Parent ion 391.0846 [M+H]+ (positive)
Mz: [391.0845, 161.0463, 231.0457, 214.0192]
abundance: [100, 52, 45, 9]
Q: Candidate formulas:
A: C17H12F2N4O5 (-0.6 ppm), C10H17F6N2O5P (-1.5 ppm), C17H16Cl2N6O (+2.7 ppm), C23H18O2S2 (+6.4 ppm), C17H21ClFO5P (-6.6 ppm); 204 CHNOPSFCl formulas within 10 ppm
Q: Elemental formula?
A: C17H16Cl2N6O
Q: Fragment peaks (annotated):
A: 231.0457 C10H13Cl2N2+, 214.0192 C10H10Cl2N+, 161.0463 C7H5N4O+
Q: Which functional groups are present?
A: amide, aniline nitrogen, benzene ring, pyrrolidine, pyrimidine, aryl chloride
Q: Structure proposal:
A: O=C(Cc1nc2ncccn2n1)NC1CCN(c2ccc(Cl)cc2Cl)C1
Q: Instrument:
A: Bruker timsTOF Pro 2
Q: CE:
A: 20 eV
Q: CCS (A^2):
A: 193.3
